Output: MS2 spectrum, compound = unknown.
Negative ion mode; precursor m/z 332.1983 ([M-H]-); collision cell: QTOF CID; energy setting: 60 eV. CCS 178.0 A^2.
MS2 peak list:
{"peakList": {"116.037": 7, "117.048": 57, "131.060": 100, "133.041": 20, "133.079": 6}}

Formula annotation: C18H27N3O3. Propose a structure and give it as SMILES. CCCCN(CCO)CC(=O)N1c2ccccc2NC(=O)CC1C.
